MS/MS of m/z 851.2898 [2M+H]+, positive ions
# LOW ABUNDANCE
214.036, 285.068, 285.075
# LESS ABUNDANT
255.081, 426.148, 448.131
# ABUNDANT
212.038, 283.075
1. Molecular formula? C22H23N3O4S
2. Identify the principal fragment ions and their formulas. 426.148 C22H24N3O4S+, 212.038 C9H10NO3S+
3. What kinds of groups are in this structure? amide; sulfonamide; benzene ring
4. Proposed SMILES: CN(CC(=O)Nc1cccc2ccccc12)C(=O)c1cccc(S(=O)(=O)N(C)C)c1
5. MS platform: Bruker timsTOF Pro 2
6. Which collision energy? stepped 20/40/60 eV
7. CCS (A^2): 279.8
